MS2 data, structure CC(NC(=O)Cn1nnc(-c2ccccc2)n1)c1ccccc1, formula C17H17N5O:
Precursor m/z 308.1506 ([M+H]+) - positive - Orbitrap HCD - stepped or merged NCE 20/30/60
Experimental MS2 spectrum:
91.0538 (rel. int. 16)[C7H7+]  105.0695 (rel. int. 100)[C8H9+]  117.0695 (rel. int. 32)  145.0644 (rel. int. 7)[C10H9O+]  161.0705 (rel. int. 12)  162.0909 (rel. int. 13)[C10H12NO+]  308.1498 (rel. int. 58)[C17H18N5O+]
